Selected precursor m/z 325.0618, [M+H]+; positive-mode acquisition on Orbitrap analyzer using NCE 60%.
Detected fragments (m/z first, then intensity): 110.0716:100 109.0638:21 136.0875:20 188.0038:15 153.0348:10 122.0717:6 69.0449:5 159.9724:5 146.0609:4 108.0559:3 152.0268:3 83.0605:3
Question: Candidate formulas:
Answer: C14H14Cl2N4O (+0.2 ppm), C17H9FN2O4 (-0.3 ppm), C12H18ClFN2OS2 (+3.7 ppm), C10H6F6N6 (-4.0 ppm); 51 CHNOPSFCl formulas within 5 ppm
Question: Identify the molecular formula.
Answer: C14H14Cl2N4O
Question: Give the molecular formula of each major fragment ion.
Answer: 152.0268 C8H7ClN+; 136.0875 C7H10N3+; 122.0717 C6H8N3+; 110.0716 C5H8N3+; 108.0559 C5H6N3+; 69.0449 C3H5N2+
Question: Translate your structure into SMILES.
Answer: CC(C(=O)Nc1cc(Cl)ccc1Cl)N1CCn2ccnc21
